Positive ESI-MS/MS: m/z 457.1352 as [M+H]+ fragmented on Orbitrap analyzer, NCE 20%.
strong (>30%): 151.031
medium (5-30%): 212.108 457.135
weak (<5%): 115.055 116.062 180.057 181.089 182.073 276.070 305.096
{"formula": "C24H25ClN2O3S", "rdbe": "13", "class": "Benzene and substituted derivatives / Sulfanilides", "name": "kn-92", "smiles": "COc1ccc(S(=O)(=O)Nc2ccccc2CN(C)CC=Cc2ccc(Cl)cc2)cc1"}
